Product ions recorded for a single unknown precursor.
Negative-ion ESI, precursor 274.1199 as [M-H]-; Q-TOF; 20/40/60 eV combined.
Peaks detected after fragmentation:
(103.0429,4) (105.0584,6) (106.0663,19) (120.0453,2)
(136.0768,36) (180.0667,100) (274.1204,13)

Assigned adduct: [M-H]-. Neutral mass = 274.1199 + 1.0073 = 275.1272 Da.
10 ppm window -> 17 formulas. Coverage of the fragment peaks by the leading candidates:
C14H17N3O3 +0.7 ppm, 100%
C11H18FN3O4 -3.5 ppm, 100%
C9H18ClN7O +3.8 ppm, 100%
Fragment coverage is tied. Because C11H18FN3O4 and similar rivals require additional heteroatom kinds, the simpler C14H17N3O3 is chosen (+0.7 ppm; RDBE 8).
Explaining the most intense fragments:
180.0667 C9H10NO3-, loss of C5H6N2
136.0768 C8H10NO-, loss of C6H6N2O2
106.0663 C7H8N-, loss of C7H8N2O3
105.0584 C7H7N-, loss of C7H9N2O3
103.0429 C7H5N-, loss of C7H11N2O3
The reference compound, COCc1cc(NCc2c[nH]nc2C)cc(C(=O)O)c1, has the formula C14H17N3O3.
